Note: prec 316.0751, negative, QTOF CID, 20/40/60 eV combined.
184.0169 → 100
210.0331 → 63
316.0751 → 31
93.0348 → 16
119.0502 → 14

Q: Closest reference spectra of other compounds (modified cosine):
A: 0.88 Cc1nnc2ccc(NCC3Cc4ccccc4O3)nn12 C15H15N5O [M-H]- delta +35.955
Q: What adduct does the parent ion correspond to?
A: [M-H]-
Q: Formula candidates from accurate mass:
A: C17H16ClNO3 (+1.6 ppm), C13H14F3N3OS (+4.4 ppm), C11H11N9OS (+5.2 ppm); 61 CHNOPSFCl formulas within 10 ppm
Q: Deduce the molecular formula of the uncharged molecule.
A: C17H16ClNO3
Q: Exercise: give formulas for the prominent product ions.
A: 210.0331 C10H9ClNO2-; 184.0169 C8H7ClNO2-; 93.0348 C6H5O-
Q: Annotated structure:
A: COc1cc(Cl)cc(C(=O)NCC2Cc3ccccc3O2)c1
